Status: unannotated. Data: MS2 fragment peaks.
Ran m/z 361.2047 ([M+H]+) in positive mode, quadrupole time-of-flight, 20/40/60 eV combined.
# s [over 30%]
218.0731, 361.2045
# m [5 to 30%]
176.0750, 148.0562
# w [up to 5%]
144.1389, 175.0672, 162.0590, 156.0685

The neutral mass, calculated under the [M+H]+ assumption, is 361.2047 - 1.0073 = 360.1974 Da.
Within 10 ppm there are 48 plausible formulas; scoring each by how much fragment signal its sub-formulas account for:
C20H29N2O2P +2.1 ppm, 96%
C11H24N10O4 -2.2 ppm, 94%
C10H27F2N8O2P +3.2 ppm, 76%
C19H25FN4O2 +3.5 ppm, 100%
C9H23F3N10O2 +4.6 ppm, 76%
Preferred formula C19H25FN4O2 -- +3.5 ppm, RDBE 9, strongest fragment support.
Proposed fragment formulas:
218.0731 C11H9FN3O+, loss of C8H17NO
176.0750 C10H9FN2+, loss of C9H17N2O2
Annotation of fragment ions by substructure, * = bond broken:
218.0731 *C(=O)NCc1ccc(-n2ccnc2)c(F)c1
176.0750 *Cc1ccc(-n2ccnc2)c(F)c1
So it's CCCC1(CO)CCN(C(=O)NCc2ccc(-n3ccnc3)c(F)c2)C1, which fits C19H25FN4O2.
